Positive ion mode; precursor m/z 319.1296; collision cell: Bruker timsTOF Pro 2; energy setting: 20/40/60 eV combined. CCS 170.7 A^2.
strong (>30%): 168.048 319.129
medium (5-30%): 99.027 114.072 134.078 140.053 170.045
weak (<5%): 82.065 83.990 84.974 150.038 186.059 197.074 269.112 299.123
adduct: [M+H]+
neutral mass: 318.1214
precursor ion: C14H21F2N2O2S+
fragments: 140.053 C7H10NS+; 134.078 C6H10F2N+; 114.072 C6H9FN+
formula: C14H20F2N2O2S
rdbe: 5
groups: amide; alcohol; piperidine; thiazole
smiles: CC(C)Cc1nc(C(=O)N2CCC(F)(F)C(CO)C2)cs1
